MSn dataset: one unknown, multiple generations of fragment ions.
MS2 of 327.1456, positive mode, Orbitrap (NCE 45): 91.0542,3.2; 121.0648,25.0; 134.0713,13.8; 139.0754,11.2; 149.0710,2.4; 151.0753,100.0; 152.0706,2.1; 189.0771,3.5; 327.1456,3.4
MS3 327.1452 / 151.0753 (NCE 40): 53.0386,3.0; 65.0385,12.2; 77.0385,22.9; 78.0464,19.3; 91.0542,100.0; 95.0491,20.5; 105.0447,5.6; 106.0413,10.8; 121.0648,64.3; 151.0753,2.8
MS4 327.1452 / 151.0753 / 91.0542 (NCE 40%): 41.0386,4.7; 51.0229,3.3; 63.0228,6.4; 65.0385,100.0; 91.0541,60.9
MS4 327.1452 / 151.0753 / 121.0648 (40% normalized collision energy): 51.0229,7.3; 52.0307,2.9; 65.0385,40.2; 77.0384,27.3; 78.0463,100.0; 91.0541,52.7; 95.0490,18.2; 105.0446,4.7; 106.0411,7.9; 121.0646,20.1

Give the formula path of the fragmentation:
C17H19N4O3+, minus C8H8N4O gives C9H11O2+, minus C2H4O2 gives C7H7+
C17H19N4O3+, minus C8H8N4O gives C9H11O2+, minus CH2O gives C8H9O+
Name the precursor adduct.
[M+H]+
What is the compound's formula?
C17H18N4O3
Candidate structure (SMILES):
COc1ccc(CNC(=O)c2ccc3nc(C)cn3n2)c(OC)c1
